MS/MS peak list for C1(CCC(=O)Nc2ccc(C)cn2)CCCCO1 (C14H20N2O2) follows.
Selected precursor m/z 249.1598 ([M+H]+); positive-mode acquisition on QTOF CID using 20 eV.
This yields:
141.0918 (1000) [C8H13O2+]
109.0766 (419) [C6H9N2+]
249.1604 (343) [C14H21N2O2+]
123.0810 (329) [C8H11O+]
95.0861 (146) [C7H11+]
97.0653 (109) [C6H9O+]
81.0707 (108) [C6H9+]
85.0294 (55) [C4H5O2+]
99.0809 (25) [C6H11O+]
231.1501 (22) [C14H19N2O+]
CCS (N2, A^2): 157.2
